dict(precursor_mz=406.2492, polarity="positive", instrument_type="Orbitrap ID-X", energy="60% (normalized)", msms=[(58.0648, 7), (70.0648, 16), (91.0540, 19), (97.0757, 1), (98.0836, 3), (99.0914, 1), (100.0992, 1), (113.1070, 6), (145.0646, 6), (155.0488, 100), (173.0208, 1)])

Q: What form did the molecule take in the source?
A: [M+H]+
Q: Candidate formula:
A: C25H31N3O2
Q: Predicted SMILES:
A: CN1CCN(CC#CCOC2CCN(C(=O)c3cccc4ccccc34)CC2)CC1
